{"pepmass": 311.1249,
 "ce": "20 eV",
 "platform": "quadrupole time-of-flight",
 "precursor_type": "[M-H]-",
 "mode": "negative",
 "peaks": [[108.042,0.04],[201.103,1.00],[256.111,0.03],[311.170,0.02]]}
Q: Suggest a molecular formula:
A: C15H16N6O2
Q: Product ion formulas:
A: 201.103 C12H13N2O-
Q: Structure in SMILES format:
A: c1(C2CCN(C(=O)Cn3cnnn3)CC2)nc2ccccc2o1
